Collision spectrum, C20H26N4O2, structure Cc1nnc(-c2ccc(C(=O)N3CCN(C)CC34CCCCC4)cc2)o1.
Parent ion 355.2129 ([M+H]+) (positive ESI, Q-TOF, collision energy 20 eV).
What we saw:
126.128:0.29 C8H16N+;
187.051:0.02 C10H7N2O2+;
230.093:0.77 C12H12N3O2+;
244.108:0.06 C13H14N3O2+;
261.135:0.16 C13H17N4O2+;
355.214:1.00 C20H27N4O2+
CCS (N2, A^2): 194.0
